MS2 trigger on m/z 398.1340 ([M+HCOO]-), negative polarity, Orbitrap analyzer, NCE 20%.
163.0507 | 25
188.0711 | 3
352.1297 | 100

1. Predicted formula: C19H19N3O4
2. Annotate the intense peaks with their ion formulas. 352.1297 C19H18N3O4-; 163.0507 C8H7N2O2-
3. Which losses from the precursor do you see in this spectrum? CH2O2 (formic acid from the adduct) to 352.1297
4. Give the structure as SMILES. COc1cccc(N2CC(NC(=O)c3cccc(C(N)=O)c3)CC2=O)c1
